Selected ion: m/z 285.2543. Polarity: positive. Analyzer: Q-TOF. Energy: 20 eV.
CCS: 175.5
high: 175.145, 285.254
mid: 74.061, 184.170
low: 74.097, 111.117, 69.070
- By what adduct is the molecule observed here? [M+H]+
- Neutral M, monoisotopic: 284.2464
- Composition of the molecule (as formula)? C16H32N2O2
- Precursor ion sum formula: C16H33N2O2+
- MS2 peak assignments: 184.170 C11H22NO+; 175.145 C8H19N2O2+; 74.097 C4H12N+; 74.061 C3H8NO+
- Functional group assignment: amide, alcohol, tertiary amine
- Inferred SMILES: CC(C)CNC(=O)CN(CCO)C(C)C1CCCCC1
